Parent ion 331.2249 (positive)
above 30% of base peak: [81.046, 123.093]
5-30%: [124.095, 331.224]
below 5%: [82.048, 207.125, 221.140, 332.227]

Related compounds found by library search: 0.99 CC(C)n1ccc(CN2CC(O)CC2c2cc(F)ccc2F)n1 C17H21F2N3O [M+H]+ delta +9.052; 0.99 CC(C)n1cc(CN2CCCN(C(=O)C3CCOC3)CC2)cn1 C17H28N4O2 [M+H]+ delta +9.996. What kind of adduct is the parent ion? [M+H]+. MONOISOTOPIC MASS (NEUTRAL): 330.2168. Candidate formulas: C17H26N6O (+2.5 ppm), C16H30N2O5 (+6.5 ppm), C14H30N6OS (-7.7 ppm); 17 CHNOPSFCl formulas within 10 ppm. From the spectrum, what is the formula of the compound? C17H26N6O. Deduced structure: CNC(=O)C1CN(Cc2cnn(C(C)C)c2)CC1c1cnn(C)c1. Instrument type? Bruker timsTOF Pro 2. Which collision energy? 20/40/60 eV combined. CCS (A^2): 186.2.
